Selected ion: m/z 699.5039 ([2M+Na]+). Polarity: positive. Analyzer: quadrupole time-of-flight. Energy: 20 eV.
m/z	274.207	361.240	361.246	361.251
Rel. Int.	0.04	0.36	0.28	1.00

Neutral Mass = 338.2569
Formula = C19H34N2O3
